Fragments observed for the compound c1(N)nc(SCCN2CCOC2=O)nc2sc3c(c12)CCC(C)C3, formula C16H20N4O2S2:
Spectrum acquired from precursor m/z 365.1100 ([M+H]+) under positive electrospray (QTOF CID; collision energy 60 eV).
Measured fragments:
278.077 15 C13H16N3S2+
236.032 41 C10H10N3S2+
219.094 17
218.075 11 C11H12N3S+
209.020 5
191.064 19
177.049 35
175.024 5
158.085 9
150.027 16
114.056 100 C5H8NO2+
70.065 51 C4H8N+
